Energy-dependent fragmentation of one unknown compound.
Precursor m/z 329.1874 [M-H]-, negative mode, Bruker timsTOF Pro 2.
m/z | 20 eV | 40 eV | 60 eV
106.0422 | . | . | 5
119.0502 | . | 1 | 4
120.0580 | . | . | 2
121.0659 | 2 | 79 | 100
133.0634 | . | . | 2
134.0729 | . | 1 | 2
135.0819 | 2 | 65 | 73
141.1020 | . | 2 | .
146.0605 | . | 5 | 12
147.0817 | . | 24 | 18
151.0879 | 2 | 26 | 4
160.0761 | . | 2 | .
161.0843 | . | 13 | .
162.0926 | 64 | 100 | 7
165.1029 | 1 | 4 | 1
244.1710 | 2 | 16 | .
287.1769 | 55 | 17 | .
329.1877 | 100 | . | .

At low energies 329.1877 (C19H25N2O3-) dominates the spectrum; 121.0659 (C8H9O-) does so at high energies.
Neutral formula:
C19H26N2O3
Can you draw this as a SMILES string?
CC(=O)NC1(C(=O)NC2COc3c2ccc(C)c3C)CCCCC1
